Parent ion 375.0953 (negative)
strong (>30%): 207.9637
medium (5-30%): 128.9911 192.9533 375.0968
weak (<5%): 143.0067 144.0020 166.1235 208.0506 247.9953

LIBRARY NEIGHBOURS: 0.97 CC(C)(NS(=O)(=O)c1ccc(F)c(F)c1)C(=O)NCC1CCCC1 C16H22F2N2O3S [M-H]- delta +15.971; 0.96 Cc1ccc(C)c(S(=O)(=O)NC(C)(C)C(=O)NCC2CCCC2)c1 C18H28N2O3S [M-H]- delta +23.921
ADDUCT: [M-H]-
NEUTRAL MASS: 376.1024
FORMULA: C16H22ClFN2O3S
GROUPS: amide; sulfonamide; benzene ring; aryl fluoride; aryl chloride
SMILES: CC(C)(NS(=O)(=O)c1ccc(F)c(Cl)c1)C(=O)NCC1CCCC1
INSTRUMENT: Bruker timsTOF Pro 2
COLLISION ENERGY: 40 eV
CCS: 186.4
